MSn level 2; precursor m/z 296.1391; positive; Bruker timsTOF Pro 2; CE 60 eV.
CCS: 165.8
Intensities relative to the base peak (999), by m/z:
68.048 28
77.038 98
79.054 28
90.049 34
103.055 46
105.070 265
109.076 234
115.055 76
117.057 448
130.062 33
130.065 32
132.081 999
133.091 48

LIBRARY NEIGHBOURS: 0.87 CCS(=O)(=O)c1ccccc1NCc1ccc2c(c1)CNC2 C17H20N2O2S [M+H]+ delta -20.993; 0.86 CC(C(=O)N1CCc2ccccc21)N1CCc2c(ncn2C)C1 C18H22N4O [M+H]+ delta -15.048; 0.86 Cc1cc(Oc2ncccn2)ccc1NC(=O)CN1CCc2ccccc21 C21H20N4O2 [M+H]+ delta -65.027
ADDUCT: [M+H-NH3]+
NEUTRAL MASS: 312.1586
FORMULA: C17H20N4O2
FRAGMENTS: 132.081 C9H10N+, 117.057 C8H7N+, 109.076 C6H9N2+, 105.070 C8H9+, 77.038 C6H5+
GROUPS: amide; benzene ring; pyrazole
SMILES: Cc1n[nH]c(C)c1CC(=O)N1CCc2ccccc2C1C(N)=O
